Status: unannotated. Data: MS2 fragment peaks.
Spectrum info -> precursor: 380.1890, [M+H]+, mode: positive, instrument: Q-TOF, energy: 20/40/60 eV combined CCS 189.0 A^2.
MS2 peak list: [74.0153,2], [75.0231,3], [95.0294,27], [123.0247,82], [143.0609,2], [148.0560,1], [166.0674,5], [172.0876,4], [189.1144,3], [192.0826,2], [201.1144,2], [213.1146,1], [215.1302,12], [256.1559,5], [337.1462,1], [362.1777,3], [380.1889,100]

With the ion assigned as [M+H]+, the free molecule has mass 380.1890 - 1.0073 = 379.1817.
Elemental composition C21H22FN5O (+2.3 ppm, RDBE 13), picked from 61 formulas within 10 ppm.
Product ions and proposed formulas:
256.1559 C14H18N5+, loss of C7H5FO
166.0674 C9H9FNO+, loss of C12H14N4
123.0247 C7H4FO+, loss of C14H19N5
95.0294 C6H4F+, loss of C15H19N5O
75.0231 C6H3+, loss of C15H20FN5O
Fragment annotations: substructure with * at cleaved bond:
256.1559 *N1CCN(c2nc(N(C)C)c3ccccc3n2)CC1
123.0247 *C(=O)c1ccc(F)cc1
95.0294 *c1ccc(F)cc1
75.0231 *c1ccc(*)cc1
The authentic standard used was 2-[4-(4-fluorobenzoyl)piperazin-1-yl]-N,N-dimethylquinazolin-4-amine, C21H22FN5O, SMILES CN(C)c1nc(N2CCN(C(=O)c3ccc(F)cc3)CC2)nc2ccccc12.
